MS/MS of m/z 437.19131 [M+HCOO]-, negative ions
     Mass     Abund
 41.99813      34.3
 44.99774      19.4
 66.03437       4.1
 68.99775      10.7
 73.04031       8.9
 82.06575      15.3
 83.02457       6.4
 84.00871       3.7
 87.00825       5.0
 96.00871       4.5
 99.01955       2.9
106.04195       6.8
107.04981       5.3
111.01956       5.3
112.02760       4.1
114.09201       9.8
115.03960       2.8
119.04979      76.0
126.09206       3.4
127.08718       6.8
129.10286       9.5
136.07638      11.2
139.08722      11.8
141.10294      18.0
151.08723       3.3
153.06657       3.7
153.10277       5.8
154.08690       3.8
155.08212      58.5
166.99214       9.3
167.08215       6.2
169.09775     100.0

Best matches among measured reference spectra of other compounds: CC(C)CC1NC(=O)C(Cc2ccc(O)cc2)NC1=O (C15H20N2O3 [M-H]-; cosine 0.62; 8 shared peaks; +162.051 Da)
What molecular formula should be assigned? C20H28N2O6
Is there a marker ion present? 41.99813 = cyanate
Propose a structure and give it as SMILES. CCOC(=O)C1OC1C(=O)NC(CC(C)C)C(=O)NCCc1ccc(O)cc1
Substance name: JPM-OEt
Instrument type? Orbitrap ID-X
CE: 60% (normalized)
